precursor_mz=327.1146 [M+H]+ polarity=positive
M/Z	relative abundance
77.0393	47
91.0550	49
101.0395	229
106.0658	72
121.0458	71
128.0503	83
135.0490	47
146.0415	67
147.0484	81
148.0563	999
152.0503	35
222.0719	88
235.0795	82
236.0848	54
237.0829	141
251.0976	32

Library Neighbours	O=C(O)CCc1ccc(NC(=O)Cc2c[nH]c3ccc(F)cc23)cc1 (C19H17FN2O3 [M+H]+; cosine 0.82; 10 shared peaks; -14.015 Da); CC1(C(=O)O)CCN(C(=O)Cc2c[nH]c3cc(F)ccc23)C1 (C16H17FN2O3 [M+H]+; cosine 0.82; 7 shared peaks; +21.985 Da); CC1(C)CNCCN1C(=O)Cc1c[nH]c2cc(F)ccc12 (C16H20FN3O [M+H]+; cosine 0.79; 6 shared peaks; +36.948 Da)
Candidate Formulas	C18H15FN2O3 (+2.0 ppm), C14H24Cl2O4 (+6.6 ppm), C11H18N8S2 (-6.9 ppm), C14H21ClF2O4 (-7.1 ppm); 64 CHNOPSFCl formulas within 10 ppm
Formula	C18H15FN2O3
Precursor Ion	C18H16FN2O3+
Smiles	O=C(O)Cc1cccc(NC(=O)Cc2c[nH]c3ccc(F)cc23)c1
Name	2-{3-[2-(5-fluoro-1H-indol-3-yl)acetamido]phenyl}acetic acid
Instrument	Bruker timsTOF Pro 2
Collision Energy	60 eV
Ccs	176.2
